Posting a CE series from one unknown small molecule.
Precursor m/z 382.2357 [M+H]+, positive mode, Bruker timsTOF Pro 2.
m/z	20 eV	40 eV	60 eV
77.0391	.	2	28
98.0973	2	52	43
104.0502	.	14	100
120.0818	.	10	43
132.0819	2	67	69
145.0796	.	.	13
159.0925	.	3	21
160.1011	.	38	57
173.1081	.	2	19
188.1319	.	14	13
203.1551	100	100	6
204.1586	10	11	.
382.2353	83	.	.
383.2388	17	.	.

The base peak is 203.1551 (C13H19N2+) when the collision energy is low and 104.0502 (C7H6N+) when it is high.
1. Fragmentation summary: 203.1551 C13H19N2+; 188.1319 C12H16N2+; 173.1081 C11H13N2+; 160.1011 C10H12N2+; 159.0925 C10H11N2+; 132.0819 C9H10N+; 120.0818 C8H10N+; 104.0502 C7H6N+
2. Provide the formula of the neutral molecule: C20H27N7O
3. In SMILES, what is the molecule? COCc1cc(NC(C)CN2CCN(c3ccccc3)CC2)n2ncnc2n1
